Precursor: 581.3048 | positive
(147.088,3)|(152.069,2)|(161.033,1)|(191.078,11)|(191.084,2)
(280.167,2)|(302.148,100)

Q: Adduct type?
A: [2M+Na]+
Q: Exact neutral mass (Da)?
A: 279.1583
Q: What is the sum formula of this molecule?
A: C14H21N3O3
Q: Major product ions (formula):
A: 302.148 C14H21N3NaO3+
Q: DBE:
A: 6
Q: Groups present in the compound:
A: carboxylic acid, amide, pyrazole
Q: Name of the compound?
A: 2-[N-(cyclopropylmethyl)-2-(1,3,5-trimethyl-1H-pyrazol-4-yl)acetamido]acetic acid
Q: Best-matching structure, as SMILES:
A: Cc1nn(C)c(C)c1CC(=O)N(CC(=O)O)CC1CC1
Q: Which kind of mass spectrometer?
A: Bruker timsTOF Pro 2
Q: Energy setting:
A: 20/40/60 eV combined
Q: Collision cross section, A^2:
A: 228.4
